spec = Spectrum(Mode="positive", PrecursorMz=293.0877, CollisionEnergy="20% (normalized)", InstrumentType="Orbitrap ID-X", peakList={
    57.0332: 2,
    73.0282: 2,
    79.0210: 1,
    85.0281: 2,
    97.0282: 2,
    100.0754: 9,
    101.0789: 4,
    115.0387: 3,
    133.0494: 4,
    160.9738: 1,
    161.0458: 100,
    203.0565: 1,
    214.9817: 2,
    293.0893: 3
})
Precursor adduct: [M+H]+. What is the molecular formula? C12H12N4O5. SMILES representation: C(#N)c1cn(C2OC(CO)C(O)C2O)c2nc[nH]c(=O)c12. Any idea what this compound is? Jaspamycin.
